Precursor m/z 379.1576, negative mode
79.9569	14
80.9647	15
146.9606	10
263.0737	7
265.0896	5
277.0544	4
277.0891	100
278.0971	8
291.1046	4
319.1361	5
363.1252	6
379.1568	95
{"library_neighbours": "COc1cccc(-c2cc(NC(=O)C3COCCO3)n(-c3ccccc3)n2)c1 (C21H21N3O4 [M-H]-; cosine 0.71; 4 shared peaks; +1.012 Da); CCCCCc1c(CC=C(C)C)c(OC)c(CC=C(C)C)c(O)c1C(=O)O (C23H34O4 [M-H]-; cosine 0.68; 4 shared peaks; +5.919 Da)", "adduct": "[M-H]-", "candidate_formulas": "C11H19F3N10O2 (+1.1 ppm), C14H21FN10S (-1.7 ppm), C13H25FN6O4S (+1.8 ppm), C20H28O5S (-2.3 ppm), C16H22ClFN8 (+2.3 ppm); 47 CHNOPSFCl formulas within 5 ppm", "formula": "C20H28O5S", "precursor_ion": "C20H27O5S-", "fragments": "278.0971 C15H18O3S-, 277.0891 C15H17O3S-, 263.0737 C14H15O3S-, 80.9647 HO3S-, 79.9569 O3S-", "diagnostic_ions": "79.9569 = SO3 radical anion", "smiles": "CC(C)c1cc2c(cc1S(=O)(=O)O)C1(C)CCCC(C)(C(=O)O)C1CC2", "name": "Ecabet", "instrument": "Orbitrap ID-X", "collision_energy": "NCE 60"}
